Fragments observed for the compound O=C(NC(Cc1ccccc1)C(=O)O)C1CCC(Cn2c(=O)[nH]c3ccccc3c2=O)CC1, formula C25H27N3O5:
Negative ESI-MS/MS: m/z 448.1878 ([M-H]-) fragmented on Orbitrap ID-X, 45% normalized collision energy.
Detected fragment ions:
Tall [>30%]	91.0544, 147.0439, 161.0342, 164.0703, 283.1067, 300.1333, 312.1331, 404.1955
Medium [5-30%]	41.9979, 118.0288, 145.0395, 174.0421, 206.0315, 239.1171, 255.1118, 285.1224
